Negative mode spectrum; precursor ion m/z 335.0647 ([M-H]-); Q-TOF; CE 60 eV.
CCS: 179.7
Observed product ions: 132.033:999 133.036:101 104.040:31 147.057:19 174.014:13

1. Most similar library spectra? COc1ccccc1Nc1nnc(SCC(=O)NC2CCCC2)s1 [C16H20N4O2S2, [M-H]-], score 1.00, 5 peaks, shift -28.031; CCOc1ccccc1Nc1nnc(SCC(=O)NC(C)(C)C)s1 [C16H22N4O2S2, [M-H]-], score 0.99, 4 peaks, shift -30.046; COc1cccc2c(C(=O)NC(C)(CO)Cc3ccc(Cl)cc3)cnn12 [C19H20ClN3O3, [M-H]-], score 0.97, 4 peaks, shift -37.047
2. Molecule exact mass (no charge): 336.0715
3. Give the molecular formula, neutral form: C14H16N4O2S2
4. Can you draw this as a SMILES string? COc1ccccc1Nc1nnc(SCC(=O)NC2CC2)s1
